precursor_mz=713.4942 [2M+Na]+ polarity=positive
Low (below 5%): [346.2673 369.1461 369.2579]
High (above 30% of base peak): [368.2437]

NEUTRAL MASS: 345.2529
FORMULA: C19H31N5O
RDBE: 7
INSTRUMENT: Bruker timsTOF Pro 2
COLLISION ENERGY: 20 eV
CCS: 263.4
